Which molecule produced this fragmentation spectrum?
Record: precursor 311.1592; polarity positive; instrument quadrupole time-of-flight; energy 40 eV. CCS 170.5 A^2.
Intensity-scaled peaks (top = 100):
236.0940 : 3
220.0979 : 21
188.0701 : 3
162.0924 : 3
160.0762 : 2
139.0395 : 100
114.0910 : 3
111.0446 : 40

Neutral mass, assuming [M+H]+: 311.1592 - 1.0073 = 310.1519 Da.
Note: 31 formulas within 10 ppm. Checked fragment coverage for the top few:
C13H24F2N2O2S -2.4 ppm, 95%
C15H22N2O5 -3.1 ppm, 98%
C11H18N8O3 +5.6 ppm, 98%
Both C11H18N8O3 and C15H22N2O5 rationalize the MS/MS pattern to the same extent, and the correct formula is C15H22N2O5 (-3.1 ppm, RDBE 6).
My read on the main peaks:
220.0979 C12H14NO3+, loss of C3H9NO2
188.0701 C11H10NO2+, loss of C4H13NO3
162.0924 C10H12NO+, loss of C5H11NO4
139.0395 C7H7O3+, loss of C8H16N2O2
111.0446 C6H7O2+, loss of C9H16N2O3
Assign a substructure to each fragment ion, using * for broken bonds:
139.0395 *C(=O)c1ccc(COC)o1
111.0446 *c1ccc(COC)o1
Our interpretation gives 2-(methoxymethyl)-1-[5-(methoxymethyl)furan-2-carbonyl]-N-methylpyrrolidine-2-carboxamide (C15H22N2O5): CNC(=O)C1(COC)CCCN1C(=O)c1ccc(COC)o1
A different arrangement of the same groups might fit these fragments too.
